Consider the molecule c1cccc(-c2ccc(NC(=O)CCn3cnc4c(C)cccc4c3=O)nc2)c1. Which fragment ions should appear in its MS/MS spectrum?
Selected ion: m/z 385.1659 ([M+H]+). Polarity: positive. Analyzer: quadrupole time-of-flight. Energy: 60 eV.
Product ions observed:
118.065 [5]
127.055 [24]
128.051 [14]
154.066 [100] <C11H8N+>
161.072 [26] <C9H9N2O+>
171.093 [56] <C11H11N2+>
172.075 [3] <C11H10NO+>
183.093 [13] <C12H11N2+>
207.092 [6] <C14H11N2+>
225.102 [2] <C14H13N2O+>
Collision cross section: 199.7
